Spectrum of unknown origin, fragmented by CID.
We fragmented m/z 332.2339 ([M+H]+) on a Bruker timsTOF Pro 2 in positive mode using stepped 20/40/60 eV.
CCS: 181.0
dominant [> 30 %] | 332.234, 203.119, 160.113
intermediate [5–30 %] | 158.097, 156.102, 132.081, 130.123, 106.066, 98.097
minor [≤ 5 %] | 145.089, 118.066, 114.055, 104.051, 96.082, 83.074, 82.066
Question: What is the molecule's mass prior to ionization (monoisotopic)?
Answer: 331.2260
Question: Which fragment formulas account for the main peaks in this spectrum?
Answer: 203.119 C12H15N2O+, 160.113 C11H14N+, 130.123 C7H16NO+
Question: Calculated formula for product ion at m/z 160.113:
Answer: C11H14N+
Question: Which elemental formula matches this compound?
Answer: C19H29N3O2
Question: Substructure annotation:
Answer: methoxy; aniline nitrogen; urea; benzene ring; piperidine
Question: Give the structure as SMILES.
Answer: COC1CN(C(=O)NC2CCN(c3ccccc3)CC2)CCC1C
